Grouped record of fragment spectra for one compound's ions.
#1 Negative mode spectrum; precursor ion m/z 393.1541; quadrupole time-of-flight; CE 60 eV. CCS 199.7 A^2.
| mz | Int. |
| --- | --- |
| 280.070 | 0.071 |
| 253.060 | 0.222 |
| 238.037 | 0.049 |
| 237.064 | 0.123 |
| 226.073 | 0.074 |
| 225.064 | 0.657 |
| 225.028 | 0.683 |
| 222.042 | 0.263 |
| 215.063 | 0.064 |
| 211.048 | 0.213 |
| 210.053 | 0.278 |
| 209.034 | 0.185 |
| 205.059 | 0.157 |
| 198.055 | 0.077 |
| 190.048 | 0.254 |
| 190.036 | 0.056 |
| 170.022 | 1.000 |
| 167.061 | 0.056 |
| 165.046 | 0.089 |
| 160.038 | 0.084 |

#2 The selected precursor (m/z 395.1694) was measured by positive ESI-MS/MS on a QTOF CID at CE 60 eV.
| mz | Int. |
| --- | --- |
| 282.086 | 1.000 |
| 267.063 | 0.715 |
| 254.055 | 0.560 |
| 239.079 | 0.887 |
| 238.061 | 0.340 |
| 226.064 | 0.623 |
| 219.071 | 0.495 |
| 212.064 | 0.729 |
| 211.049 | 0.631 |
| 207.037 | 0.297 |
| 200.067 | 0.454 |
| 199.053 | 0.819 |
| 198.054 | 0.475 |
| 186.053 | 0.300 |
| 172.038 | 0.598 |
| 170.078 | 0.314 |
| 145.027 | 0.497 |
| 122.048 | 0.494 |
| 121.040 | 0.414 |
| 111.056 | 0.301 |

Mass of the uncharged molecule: 394.1614 from 393.1541 as [M-H]-; 394.1621 from 395.1694 as [M+H]+.
Question: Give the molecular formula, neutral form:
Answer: C19H21F3N4O2
Question: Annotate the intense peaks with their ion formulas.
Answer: from the [M-H]- precursor, 253.060 C12H8F3N2O-; 225.064 C11H8F3N2-; 222.042 C11H5F3N2-; 211.048 C10H6F3N2-; 210.053 C11H7F3N-
Question: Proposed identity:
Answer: N-{5-ethyl-1-[3-(trifluoromethyl)phenyl]-1H-pyrazol-4-yl}-6-oxa-2-azaspiro[3.4]octane-2-carboxamide
Question: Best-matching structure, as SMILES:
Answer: CCc1c(NC(=O)N2CC3(CCOC3)C2)cnn1-c1cccc(C(F)(F)F)c1
